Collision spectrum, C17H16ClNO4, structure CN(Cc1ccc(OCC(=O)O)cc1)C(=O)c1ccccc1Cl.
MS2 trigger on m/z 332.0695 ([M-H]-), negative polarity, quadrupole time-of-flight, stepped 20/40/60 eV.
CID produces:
111.0003 | 0.09 C6H4Cl-
168.0221 | 1.00 C8H7ClNO-
274.0637 | 0.10 C15H13ClNO2-
332.0693 | 0.13 C17H15ClNO4-
Ion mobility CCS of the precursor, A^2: 184.4
